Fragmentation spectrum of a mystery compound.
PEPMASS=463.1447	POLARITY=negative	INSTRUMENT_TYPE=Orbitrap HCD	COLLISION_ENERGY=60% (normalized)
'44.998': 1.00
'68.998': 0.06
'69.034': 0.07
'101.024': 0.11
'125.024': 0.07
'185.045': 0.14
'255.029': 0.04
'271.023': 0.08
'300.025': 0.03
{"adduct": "[M+HCOO]-", "neutral_mass": "418.1475", "precursor_ion": "C19H27O13-", "fragments": "185.045 C8H9O5-, 101.024 C4H5O3-, 44.998 CHO2-", "formula": "C18H26O11", "smiles": "CC=C1C(OC2OC(CO)C(O)C(O)C2O)OC=C(C(=O)OC)C1CC(=O)OC", "name": "oleoside dimethyl ester", "reported_from": "Fraxinus excelsior, Ligustrum lucidum, Olea europaea and others"}
